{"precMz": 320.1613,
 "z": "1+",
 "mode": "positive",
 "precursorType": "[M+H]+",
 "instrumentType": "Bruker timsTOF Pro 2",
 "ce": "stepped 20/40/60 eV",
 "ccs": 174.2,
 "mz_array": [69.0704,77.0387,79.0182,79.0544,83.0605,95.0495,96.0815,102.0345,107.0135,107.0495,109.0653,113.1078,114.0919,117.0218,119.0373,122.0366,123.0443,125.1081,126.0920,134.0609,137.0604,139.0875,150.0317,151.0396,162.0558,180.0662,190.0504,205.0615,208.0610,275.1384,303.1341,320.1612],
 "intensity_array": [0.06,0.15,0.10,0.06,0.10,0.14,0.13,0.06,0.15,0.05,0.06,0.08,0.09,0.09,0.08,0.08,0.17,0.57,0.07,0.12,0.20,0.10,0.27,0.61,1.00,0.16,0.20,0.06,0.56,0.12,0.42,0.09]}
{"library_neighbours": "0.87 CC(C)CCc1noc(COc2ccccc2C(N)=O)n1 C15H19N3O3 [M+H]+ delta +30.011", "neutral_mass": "319.1532", "candidate_formulas": "C16H21N3O4 (+2.6 ppm), C15H26ClNO4 (-3.2 ppm), C14H18FN7O (-5.2 ppm); 30 CHNOPSFCl formulas within 10 ppm", "formula": "C16H21N3O4", "neutral_losses": "H3N (ammonia) to 303.1341", "diagnostic_ions": "77.0387 = phenyl", "smiles": "C(Oc1ccc(OC)cc1C(N)=O)c1nc(CCC(C)C)no1"}
